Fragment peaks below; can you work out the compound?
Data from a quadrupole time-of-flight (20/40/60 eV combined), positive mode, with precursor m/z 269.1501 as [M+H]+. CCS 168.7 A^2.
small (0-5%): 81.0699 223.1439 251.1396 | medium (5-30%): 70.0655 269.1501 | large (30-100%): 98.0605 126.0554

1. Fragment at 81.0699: C6H9+
2. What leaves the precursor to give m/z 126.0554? C7H13NO2
3. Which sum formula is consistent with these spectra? C13H20N2O4
4. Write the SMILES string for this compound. O=C(CN1CCCC1=O)NC1CCC(C(=O)O)CC1
